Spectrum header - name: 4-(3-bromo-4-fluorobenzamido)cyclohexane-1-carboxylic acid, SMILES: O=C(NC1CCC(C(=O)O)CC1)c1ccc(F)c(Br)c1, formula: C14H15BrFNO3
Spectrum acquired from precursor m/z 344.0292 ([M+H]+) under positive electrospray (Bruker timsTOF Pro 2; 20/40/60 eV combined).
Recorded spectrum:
```
81.0711 | 2.9
94.0226 | 3.2
172.9404 | 26.2
200.9362 | 100.0
217.9614 | 4.5
326.0192 | 8.1
344.0295 | 6.5
```
